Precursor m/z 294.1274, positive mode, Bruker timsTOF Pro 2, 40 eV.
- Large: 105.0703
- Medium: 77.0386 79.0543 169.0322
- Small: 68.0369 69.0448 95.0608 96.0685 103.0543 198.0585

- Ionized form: [M+H]+
- What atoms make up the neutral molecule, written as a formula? C14H19N3O2S
- Formula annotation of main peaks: 169.0322 C8H9O2S+, 105.0703 C8H9+, 103.0543 C8H7+, 77.0386 C6H5+, 69.0448 C3H5N2+
- For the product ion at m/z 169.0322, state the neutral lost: C6H11N3
- Can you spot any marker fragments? 77.0386 = phenyl
- Structure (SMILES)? Cc1ccc(C)c(S(=O)(=O)NCCCn2ccnc2)c1
